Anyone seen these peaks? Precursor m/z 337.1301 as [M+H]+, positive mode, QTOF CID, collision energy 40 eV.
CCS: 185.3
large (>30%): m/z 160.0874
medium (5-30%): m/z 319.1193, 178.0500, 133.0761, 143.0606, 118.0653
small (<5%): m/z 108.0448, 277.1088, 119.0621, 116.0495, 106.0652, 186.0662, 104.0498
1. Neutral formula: C18H16N4O3
2. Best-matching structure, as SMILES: CC(=O)Nc1ccc(O)c(C(=O)Nc2ccn(-c3ccccc3)n2)c1
